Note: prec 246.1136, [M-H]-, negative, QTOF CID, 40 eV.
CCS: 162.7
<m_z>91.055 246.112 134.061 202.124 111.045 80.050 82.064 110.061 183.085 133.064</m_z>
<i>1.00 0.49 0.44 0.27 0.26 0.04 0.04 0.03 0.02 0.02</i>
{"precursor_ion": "C14H16NO3-", "fragments": "202.124 C13H16NO-, 134.061 C8H8NO-, 111.045 C6H7O2-, 91.055 C7H7-, 80.050 C5H6N-", "neutral_losses": "CO2 (carbon dioxide) to 202.124", "formula": "C14H17NO3", "name": "3-(3-methylbenzamido)cyclopentane-1-carboxylic acid", "smiles": "C(=O)(O)C1CCC(NC(=O)c2cccc(C)c2)C1"}
